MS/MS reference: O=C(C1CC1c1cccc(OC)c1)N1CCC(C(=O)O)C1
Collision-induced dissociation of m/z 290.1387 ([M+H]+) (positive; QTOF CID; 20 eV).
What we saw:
[98.0603 8] "C5H8NO+", [116.0711 35] "C5H10NO2+", [142.0504 5] "C6H8NO3+", [147.0809 9] "C10H11O+", [157.0657 2] "C11H9O+", [160.0526 18] "C10H8O2+", [175.0762 100] "C11H11O2+", [290.1396 28] "C16H20NO4+"
CCS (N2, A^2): 171.6
